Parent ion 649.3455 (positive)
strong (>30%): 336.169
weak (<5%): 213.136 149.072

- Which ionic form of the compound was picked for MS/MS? [2M+Na]+
- Computed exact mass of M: 313.1790
- Top-ranked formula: C18H23N3O2
- What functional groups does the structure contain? amide, aniline nitrogen, benzene ring
- Give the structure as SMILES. CCC1CN(C)c2ccccc2CN1C(=O)Cc1cc(C)on1
- Instrument: Bruker timsTOF Pro 2
- Energy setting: 20/40/60 eV combined
- CCS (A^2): 249.4
